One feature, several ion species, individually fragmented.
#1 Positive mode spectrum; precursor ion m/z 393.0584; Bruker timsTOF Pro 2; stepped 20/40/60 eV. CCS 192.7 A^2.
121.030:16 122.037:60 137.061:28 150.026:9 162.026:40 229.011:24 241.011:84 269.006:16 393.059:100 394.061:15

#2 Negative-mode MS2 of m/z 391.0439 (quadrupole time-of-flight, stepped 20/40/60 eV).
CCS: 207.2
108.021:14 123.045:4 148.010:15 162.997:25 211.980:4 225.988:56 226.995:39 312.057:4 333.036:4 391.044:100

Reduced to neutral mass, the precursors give 392.0511 from 393.0584 as [M+H]+; 392.0512 from 391.0439 as [M-H]-.
FORMULA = C17H16N2O5S2
FRAGMENTS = from the [M+H]+ precursor, 269.006 C10H9N2O3S2+; 162.026 C8H6N2S+; 137.061 C8H9O2+; 122.037 C7H6O2+; 121.030 C7H5O2+
SMILES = COc1ccccc1OCC(=O)Nc1nc2ccc(S(C)(=O)=O)cc2s1
